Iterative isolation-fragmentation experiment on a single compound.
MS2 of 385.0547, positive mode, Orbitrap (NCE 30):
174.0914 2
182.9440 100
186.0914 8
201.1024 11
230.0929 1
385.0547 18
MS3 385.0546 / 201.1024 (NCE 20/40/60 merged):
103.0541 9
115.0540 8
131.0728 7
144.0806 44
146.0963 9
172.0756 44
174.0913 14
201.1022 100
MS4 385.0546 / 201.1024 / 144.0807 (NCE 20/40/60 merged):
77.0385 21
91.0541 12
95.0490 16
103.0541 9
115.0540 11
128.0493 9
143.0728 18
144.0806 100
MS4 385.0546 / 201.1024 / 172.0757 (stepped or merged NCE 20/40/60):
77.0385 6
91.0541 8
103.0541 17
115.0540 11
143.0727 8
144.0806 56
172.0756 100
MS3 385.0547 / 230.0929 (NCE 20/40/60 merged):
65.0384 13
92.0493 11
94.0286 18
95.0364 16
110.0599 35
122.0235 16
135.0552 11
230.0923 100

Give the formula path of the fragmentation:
C19H18BrN2O2+, minus C7H5BrO gives C12H13N2O+, minus C2H3NO gives C10H10N+
C19H18BrN2O2+, minus C7H5BrO gives C12H13N2O+, minus CH3N gives C11H10NO+
Adduct:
[M+H]+
Which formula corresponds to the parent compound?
C19H17BrN2O2
Class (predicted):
Benzenoids / Benzene and substituted derivatives
Write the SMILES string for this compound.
CN1C(=O)C2(CCN(C(=O)c3cccc(Br)c3)C2)c2ccccc21
